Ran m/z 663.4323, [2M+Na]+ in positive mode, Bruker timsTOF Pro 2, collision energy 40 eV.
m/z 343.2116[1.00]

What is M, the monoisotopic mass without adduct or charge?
320.2212
What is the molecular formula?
C17H28N4O2
Main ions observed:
343.2116 C17H28N4NaO2+
